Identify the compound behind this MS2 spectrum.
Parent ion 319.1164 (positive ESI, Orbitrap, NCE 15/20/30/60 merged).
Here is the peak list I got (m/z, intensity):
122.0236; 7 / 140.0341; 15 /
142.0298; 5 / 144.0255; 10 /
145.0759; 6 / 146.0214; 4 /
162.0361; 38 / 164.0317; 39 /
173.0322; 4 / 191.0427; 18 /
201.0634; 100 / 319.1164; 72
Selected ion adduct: [M+H]+
Predicted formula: C16H13F3N4
Proposed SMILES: FC(F)(F)c1cccc(N2CC(n3cnc4ccccc43)C2)n1
